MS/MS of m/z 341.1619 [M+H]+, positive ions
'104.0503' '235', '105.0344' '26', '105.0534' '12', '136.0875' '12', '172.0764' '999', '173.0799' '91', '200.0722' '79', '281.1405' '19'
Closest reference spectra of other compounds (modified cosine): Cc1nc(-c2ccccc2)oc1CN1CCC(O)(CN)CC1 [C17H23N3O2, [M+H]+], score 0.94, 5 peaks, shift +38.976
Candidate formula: C18H20N4O3
Main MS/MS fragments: 172.0764 C11H10NO+
Detected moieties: amide; benzene ring
Enter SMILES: CC(=O)NC(C)(C)c1noc(Cc2nc(-c3ccccc3)oc2C)n1
Instrument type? Bruker timsTOF Pro 2
Collision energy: 40 eV
CCS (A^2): 178.2
